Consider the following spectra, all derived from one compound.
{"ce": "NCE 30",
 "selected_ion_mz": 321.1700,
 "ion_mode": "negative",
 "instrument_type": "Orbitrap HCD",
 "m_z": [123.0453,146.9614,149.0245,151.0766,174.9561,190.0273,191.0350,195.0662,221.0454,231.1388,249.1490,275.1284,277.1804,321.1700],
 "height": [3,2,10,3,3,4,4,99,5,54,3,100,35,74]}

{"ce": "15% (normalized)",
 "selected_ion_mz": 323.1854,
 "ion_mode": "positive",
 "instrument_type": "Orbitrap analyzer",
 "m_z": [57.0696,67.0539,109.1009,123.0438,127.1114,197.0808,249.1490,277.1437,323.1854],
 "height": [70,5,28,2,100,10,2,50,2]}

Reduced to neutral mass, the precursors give 322.1773 from 321.1700 as [M-H]-; 322.1781 from 323.1854 as [M+H]+.
{"formula": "C18H26O5", "fragments": "from the [M+H]+ precursor, 277.1437 C16H21O4+, 197.0808 C10H13O4+, 127.1114 C8H15O+, 109.1009 C8H13+, 57.0696 C4H9+", "name": "Cytosporone b", "smiles": "CCCCCCCC(=O)c1c(O)cc(O)cc1CC(=O)OCC"}
